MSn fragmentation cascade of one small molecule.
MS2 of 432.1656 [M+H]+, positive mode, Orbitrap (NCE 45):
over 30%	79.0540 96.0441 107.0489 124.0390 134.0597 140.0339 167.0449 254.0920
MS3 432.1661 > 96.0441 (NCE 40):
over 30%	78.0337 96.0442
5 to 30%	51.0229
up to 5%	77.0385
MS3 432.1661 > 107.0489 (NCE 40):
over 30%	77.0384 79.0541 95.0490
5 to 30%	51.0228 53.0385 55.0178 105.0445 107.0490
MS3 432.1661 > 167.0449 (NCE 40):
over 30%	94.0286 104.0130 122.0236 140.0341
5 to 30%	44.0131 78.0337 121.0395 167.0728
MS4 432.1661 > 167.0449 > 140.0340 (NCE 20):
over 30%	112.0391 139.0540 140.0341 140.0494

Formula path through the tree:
C23H22N5O4+ -(C16H15N5O3)-> C7H7O+
What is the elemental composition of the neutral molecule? C23H21N5O4
2D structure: COc1ccccc1C=NNC(=O)c1cccc(C(=O)NN=Cc2ccccc2OC)n1
